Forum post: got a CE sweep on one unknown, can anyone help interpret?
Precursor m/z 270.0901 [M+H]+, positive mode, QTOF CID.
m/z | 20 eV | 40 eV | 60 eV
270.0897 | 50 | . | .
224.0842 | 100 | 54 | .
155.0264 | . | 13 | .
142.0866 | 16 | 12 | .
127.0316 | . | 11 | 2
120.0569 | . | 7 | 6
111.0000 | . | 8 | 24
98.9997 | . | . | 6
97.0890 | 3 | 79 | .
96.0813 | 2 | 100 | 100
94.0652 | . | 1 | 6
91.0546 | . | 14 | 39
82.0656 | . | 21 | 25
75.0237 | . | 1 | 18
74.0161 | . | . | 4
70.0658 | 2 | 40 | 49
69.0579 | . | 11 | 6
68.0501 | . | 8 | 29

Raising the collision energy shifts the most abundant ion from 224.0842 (C12H15ClNO+) to 96.0813 (C6H10N+).
fragments	224.0842 C12H15ClNO+; 155.0264 C8H8ClO+; 142.0866 C7H12NO2+; 127.0316 C7H8Cl+; 111.0000 C6H4Cl+; 97.0890 C6H11N+; 96.0813 C6H10N+; 91.0546 C7H7+
formula	C13H16ClNO3
name	(2R)-1-[2-(4-chlorophenoxy)ethyl]pyrrolidine-2-carboxylic acid
smiles	c1cc(OCCN2CCCC2C(=O)O)ccc1Cl
